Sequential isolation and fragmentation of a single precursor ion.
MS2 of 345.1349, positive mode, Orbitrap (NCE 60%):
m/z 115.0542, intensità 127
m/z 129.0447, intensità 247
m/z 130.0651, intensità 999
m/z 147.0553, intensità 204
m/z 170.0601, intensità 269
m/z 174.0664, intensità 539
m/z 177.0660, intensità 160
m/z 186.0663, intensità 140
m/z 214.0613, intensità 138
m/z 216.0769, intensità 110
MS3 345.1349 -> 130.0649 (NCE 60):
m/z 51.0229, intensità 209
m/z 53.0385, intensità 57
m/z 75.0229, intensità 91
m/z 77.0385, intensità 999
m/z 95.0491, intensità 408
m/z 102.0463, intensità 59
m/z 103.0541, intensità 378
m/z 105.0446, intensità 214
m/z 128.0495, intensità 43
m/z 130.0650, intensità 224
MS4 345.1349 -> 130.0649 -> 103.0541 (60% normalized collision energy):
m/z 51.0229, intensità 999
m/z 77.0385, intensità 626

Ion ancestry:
C20H17N4O2+ -(C11H9N3O2)-> C9H8N+ -(CHN)-> C8H7+
ADDUCT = [M+H]+
FORMULA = C20H16N4O2
CLASS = Benzodiazines
SMILES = O=C1NCc2nc3ccccc3c(=O)n2C1Cc1c[nH]c2ccccc12
NAME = Glyantrypine
MAIN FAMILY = Trichocomaceae
